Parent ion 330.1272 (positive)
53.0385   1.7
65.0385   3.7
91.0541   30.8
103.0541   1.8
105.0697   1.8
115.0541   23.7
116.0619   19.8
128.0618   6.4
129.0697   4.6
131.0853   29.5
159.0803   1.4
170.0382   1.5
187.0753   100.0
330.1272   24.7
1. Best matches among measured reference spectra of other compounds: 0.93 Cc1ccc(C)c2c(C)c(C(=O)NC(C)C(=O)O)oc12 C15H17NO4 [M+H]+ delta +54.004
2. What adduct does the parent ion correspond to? [M+H]+
3. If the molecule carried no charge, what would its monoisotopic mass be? 329.1198
4. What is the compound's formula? C17H19N3O2S
5. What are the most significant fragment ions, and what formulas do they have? 187.0753 C12H11O2+, 131.0853 C10H11+, 128.0618 C10H8+, 116.0619 C9H8+, 115.0541 C9H7+
6. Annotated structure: CCCc1nnc(NC(=O)c2oc3cc(C)c(C)cc3c2C)s1
7. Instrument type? Orbitrap ID-X, MSn scans merged into one pseudo-MS2
8. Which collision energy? merged NCE 20/40/45/60
